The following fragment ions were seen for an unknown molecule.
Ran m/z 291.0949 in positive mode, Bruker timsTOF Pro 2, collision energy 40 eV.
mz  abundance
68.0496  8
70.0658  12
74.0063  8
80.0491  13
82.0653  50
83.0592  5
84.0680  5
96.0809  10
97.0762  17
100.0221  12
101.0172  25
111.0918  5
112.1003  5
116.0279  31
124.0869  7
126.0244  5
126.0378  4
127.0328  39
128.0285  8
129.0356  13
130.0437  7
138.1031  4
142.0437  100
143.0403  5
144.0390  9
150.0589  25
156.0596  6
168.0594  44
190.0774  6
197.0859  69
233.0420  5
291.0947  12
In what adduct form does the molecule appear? [M+H]+. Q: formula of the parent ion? C10H19N4O2S2+. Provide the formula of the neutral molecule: C10H18N4O2S2. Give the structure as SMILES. Cc1nsc(N2CCN(CCS(C)(=O)=O)CC2)n1.
